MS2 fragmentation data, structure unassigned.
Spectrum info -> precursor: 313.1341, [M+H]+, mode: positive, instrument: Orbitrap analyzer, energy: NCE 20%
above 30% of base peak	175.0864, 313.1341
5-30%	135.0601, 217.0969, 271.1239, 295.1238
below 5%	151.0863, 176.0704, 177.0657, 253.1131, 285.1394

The [M+H]+ assignment implies a neutral mass of 313.1341 - 1.0073 = 312.1268 Da.
Within 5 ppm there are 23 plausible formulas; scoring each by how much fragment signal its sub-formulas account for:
C8H15F3N8O2 -0.6 ppm, 100%
C18H17FN2O2 -1.9 ppm, 100%
C9H19F2N6O2P -2.2 ppm, 89%
No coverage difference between C18H17FN2O2 and C8H15F3N8O2 was observed; formula = C18H17FN2O2 (-1.9 ppm, RDBE 11).
My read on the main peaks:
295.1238 C18H16FN2O+, loss of water (H2O)
271.1239 C16H16FN2O+, loss of ketene (C2H2O)
217.0969 C12H13N2O2+, loss of C6H5F
175.0864 C10H11N2O+, loss of C8H7FO
135.0601 C9H8F+, loss of C9H10N2O2
Best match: CC(=O)Nc1cccc(NC(=O)C2(c3ccc(F)cc3)CC2)c1 [C18H17FN2O2]
